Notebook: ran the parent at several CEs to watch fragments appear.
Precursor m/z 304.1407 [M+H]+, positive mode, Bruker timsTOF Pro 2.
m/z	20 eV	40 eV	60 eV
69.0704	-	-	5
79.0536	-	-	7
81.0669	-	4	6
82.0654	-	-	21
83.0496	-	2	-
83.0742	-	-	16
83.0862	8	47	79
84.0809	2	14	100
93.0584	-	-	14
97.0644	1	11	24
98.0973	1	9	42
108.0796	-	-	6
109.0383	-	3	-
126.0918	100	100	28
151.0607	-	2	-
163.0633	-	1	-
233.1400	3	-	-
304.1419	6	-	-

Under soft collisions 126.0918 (C7H12NO+) leads; under hard collisions 84.0809 (C5H10N+) leads.
Q: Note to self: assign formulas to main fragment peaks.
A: 126.0918 C7H12NO+, 98.0973 C6H12N+, 97.0644 C6H9O+, 93.0584 C6H7N+, 84.0809 C5H10N+, 83.0862 C6H11+, 83.0742 C5H9N+, 82.0654 C5H8N+
Q: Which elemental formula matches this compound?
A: C14H17N5O3
Q: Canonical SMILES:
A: COc1cnc(-c2noc(C(=O)N3CCC(C)CC3)n2)cn1
